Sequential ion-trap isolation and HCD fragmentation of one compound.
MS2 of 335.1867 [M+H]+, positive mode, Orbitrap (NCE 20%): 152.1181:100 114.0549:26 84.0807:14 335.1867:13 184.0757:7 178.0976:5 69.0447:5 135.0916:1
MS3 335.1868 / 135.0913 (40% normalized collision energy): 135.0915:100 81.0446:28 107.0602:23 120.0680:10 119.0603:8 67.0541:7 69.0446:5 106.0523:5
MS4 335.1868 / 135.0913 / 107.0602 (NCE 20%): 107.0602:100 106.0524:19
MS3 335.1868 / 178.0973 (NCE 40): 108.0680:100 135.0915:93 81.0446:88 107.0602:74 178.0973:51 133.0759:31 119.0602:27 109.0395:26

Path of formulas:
C20H23N4O+, minus C12H12N2O gives C8H11N2+, minus C2H4 gives C6H7N2+
C20H23N4O+, minus C11H11N gives C9H12N3O+
Formula	C20H22N4O
Smiles	O=C(c1ccc(Cc2ccccc2)[nH]1)N1CCCCC1c1ncc[nH]1
